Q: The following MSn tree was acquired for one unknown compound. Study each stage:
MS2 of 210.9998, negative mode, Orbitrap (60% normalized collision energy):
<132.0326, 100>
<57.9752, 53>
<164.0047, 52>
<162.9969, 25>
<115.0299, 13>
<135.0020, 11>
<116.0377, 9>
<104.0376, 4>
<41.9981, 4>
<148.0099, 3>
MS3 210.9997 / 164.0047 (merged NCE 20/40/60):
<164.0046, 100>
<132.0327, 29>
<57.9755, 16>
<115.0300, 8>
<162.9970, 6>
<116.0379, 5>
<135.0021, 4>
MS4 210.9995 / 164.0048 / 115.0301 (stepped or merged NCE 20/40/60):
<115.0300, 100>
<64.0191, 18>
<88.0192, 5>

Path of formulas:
C8H7N2OS2-, minus CH3S gives C7H4N2OS-, minus HOS gives C7H3N2-
adduct	[M-H]-
formula	C8H8N2OS2
smiles	CSC1=N[S+]([O-])c2ccccc2N1
